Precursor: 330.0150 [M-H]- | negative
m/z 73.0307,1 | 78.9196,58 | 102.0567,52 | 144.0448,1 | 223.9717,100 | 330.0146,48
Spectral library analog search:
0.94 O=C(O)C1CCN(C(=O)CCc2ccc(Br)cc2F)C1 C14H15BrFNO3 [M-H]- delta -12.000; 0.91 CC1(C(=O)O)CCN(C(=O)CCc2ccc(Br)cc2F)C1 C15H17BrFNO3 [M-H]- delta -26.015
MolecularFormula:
C13H15BrFNO3
Q: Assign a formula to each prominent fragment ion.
223.9717 C9H7BrNO-; 102.0567 C4H8NO2-; 78.9196 Br-
Signature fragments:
78.9196 = bromide
Proposed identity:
3-[3-(4-bromo-2-fluorophenyl)propanamido]-2-methylpropanoic acid
Output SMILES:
C(=O)(O)C(C)CNC(=O)CCc1ccc(Br)cc1F
Instrument:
Bruker timsTOF Pro 2
Collision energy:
stepped 20/40/60 eV
Collision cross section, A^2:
167.8
